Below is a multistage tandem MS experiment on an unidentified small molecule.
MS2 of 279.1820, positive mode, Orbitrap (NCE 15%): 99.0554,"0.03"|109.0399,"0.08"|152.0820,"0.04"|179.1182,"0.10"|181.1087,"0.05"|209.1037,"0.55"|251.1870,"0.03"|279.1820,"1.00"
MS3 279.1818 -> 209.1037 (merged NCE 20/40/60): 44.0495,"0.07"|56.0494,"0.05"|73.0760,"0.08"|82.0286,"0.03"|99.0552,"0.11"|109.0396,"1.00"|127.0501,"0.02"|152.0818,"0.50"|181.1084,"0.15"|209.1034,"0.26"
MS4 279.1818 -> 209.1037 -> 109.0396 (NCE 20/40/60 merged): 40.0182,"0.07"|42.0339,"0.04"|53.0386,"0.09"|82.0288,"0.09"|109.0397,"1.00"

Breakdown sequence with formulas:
C14H23N4O2+ -(C5H10)-> C9H13N4O2+ -(C4H8N2O)-> C5H5N2O+
- Which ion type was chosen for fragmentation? [M+H]+
- Anyone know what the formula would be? C14H22N4O2
- Candidate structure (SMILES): CCC(CC)n1ncc(C(=O)N2CCNC(=O)C2)c1C
